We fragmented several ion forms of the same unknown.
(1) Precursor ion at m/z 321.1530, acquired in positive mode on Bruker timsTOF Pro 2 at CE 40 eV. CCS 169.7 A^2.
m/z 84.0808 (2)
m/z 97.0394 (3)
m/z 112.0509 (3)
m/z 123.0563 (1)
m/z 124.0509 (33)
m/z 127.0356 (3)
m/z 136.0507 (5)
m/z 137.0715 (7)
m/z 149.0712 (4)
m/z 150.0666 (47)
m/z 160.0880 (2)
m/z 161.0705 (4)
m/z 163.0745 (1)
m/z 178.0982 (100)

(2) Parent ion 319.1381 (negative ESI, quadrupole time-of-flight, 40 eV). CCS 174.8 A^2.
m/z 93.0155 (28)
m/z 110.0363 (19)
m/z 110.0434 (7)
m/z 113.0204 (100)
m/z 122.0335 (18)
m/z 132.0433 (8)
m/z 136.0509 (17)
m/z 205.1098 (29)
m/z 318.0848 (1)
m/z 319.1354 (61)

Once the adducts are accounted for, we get 320.1457 from 321.1530 as [M+H]+, 320.1454 from 319.1381 as [M-H]-.
{"formula": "C16H18F2N4O", "fragments": "from the [M-H]- precursor, 205.1098 C10H13N4O-; 136.0509 C6H6N3O-; 122.0335 C5H4N3O-; 113.0204 C6H3F2-; 110.0363 C4H4N3O-", "smiles": "O=c1[nH]ccnc1N1CCCC(NCc2cc(F)ccc2F)C1", "name": "3-(3-{[(2,5-difluorophenyl)methyl]amino}piperidin-1-yl)-1,2-dihydropyrazin-2-one"}
